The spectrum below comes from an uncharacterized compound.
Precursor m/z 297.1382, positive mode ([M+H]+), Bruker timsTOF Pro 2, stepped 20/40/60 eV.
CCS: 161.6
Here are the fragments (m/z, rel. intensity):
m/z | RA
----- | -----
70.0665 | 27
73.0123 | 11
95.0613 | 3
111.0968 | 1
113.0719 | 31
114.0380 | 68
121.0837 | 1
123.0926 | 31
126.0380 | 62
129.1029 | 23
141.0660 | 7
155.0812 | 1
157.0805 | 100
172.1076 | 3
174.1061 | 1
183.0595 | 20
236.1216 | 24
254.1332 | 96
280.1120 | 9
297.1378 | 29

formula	C13H20N4O2S
smiles	Cc1cnc(CCN(C)C(=O)C2CCCN2C(N)=O)s1
